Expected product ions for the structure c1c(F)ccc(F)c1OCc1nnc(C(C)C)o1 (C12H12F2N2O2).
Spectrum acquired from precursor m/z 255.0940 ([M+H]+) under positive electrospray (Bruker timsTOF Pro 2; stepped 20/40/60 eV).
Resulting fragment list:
above 30% of base peak: 126.0794 [C6H10N2O+]
5-30%: 84.0683 [C4H8N2+], 111.0558 [C5H7N2O+], 255.0944 [C12H13F2N2O2+]
below 5%: 69.0449 [C3H5N2+], 83.0603 [C4H7N2+], 125.0717, 143.0311 [C7H5F2O+]
